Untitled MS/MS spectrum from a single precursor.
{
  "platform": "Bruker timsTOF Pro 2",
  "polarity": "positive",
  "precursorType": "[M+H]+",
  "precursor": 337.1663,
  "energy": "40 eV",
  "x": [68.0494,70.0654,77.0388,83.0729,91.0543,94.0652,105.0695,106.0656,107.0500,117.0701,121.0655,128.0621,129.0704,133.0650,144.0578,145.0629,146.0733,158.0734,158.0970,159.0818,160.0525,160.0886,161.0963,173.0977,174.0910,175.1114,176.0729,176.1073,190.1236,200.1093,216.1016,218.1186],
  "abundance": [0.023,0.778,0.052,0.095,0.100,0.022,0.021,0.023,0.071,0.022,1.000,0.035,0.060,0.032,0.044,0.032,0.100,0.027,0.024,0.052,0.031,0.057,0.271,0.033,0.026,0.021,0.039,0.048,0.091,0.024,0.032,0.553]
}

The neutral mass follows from [M+H]+ as 337.1663 - 1.0073 = 336.1590 Da.
45 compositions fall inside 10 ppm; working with C19H20N4O2 (+1.2 ppm; RDBE 12).
Fragment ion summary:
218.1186 C13H16NO2+, loss of C6H5N3
190.1236 C12H16NO+, loss of C7H5N3O
161.0963 C11H13O+, loss of C8H8N4O
121.0655 C8H9O+, loss of C11H12N4O
91.0543 C7H7+, loss of C12H14N4O2; benzyl/tropylium
83.0729 C5H9N+, loss of C14H12N3O2
70.0654 C4H8N+, loss of C15H13N3O2; pyrrolinium (proline/pyrrolidine immonium)
Fragment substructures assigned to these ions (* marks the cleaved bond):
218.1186 *CC(=O)N1CCCC1c1ccc(OC)cc1
190.1236 *CC(=O)N1CCCC1c1ccc(*)cc1
161.0963 *CCCC(*)c1ccc(OC)cc1
121.0655 *C(*)c1ccc(OC)cc1
Record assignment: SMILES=COc1ccc(C2CCCN2C(=O)Cn2nnc3ccccc32)cc1; formula=C19H20N4O2
